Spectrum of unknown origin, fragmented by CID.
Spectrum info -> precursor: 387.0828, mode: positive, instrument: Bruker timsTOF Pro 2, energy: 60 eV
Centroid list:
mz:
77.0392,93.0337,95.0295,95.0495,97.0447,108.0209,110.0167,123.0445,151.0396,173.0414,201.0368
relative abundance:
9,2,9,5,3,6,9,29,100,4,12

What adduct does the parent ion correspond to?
[M+H]+
Elemental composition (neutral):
C16H16F2N2O5S
Structural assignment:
CCOC(=O)c1sc(NC(=O)c2ccc(OC(F)F)c(OC)c2)nc1C
